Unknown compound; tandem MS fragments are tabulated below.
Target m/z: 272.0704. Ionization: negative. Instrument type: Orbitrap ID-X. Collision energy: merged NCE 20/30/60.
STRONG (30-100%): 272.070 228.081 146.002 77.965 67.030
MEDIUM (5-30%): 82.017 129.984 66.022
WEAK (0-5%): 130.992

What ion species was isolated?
[M-H]-
Monoisotopic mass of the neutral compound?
273.0783
Molecular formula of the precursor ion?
C10H14N3O4S-
Assigned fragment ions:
228.081 C9H14N3O2S-; 146.002 C3H4N3O2S-; 129.984 C3H2N2O2S-; 77.965 NO2S-; 67.030 C3H3N2-
Propose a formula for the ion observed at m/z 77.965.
NO2S-
Losses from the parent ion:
CO2 (carbon dioxide) to 228.081
Molecular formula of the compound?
C10H15N3O4S
Ring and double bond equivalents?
5
Which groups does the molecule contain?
carboxylic acid; sulfonamide; pyrrolidine; imidazole
Give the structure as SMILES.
CCC1(C(=O)O)CCN(S(=O)(=O)c2cnc[nH]2)C1
